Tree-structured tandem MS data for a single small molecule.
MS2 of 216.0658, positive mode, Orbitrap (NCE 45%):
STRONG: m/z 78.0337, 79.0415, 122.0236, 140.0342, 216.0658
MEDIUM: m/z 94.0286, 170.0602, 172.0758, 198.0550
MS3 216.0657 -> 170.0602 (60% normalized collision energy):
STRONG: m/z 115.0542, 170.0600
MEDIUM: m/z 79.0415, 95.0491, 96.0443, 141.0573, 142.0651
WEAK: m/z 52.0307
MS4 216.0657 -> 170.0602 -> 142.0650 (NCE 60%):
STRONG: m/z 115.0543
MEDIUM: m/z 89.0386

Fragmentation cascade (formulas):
C12H10NO3+ -(CH2O2)-> C11H8NO+ -(CO)-> C10H8N+
ADDUCT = [M+H]+
FORMULA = C12H9NO3
SMILES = O=C(O)c1ccncc1Oc1ccccc1
